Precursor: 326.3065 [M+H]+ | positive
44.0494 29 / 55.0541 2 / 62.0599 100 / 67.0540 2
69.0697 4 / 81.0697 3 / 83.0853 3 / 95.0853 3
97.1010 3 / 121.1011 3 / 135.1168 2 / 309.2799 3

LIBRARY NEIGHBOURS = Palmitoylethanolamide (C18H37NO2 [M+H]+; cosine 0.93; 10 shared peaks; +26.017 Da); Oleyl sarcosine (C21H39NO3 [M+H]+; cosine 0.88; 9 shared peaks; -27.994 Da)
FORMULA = C20H39NO2
FRAGMENTS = 69.0697 C5H9+; 62.0599 C2H8NO+; 44.0494 C2H6N+
CLASS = Organonitrogen compounds / Amines
SMILES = CCCCCCCCC=CCCCCCCCC(=O)NCCO
NAME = n-oleoylethanolamine
INSTRUMENT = Orbitrap ID-X
COLLISION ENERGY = NCE 30
